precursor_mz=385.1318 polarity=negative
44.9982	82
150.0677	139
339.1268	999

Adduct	[M+HCOO]-
Formula	C18H17FN4O2
Precursor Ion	C19H18FN4O4-
Fragments	339.1268 C18H16FN4O2-, 150.0677 C7H8N3O-
Neutral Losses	CH2O2 (formic acid from the adduct) to 339.1268
Groups	amide; benzene ring; pyrazole; aryl fluoride
Smiles	O=C(NCCc1coc(-c2ccc(F)cc2)n1)c1n[nH]c2c1CCC2
Instrument	Orbitrap ID-X
Collision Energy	NCE 20
